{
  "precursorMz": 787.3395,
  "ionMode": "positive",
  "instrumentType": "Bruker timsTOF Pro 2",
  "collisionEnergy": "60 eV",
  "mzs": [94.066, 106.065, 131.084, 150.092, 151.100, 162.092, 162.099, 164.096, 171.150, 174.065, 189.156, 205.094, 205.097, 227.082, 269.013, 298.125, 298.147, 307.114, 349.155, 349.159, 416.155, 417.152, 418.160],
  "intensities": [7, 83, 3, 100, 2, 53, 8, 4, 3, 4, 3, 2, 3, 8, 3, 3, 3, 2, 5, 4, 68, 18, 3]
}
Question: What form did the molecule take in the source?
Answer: [2M+H]+
Question: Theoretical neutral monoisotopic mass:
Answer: 393.1664
Question: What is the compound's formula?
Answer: C20H22F3N3O2
Question: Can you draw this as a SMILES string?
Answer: CCNC(=O)c1ccc(CNC(=O)NC(C)c2ccc(C(F)(F)F)cc2)cc1
Question: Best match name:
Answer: N-ethyl-4-[({[(1R)-1-[4-(trifluoromethyl)phenyl]ethyl]carbamoyl}amino)methyl]benzamide
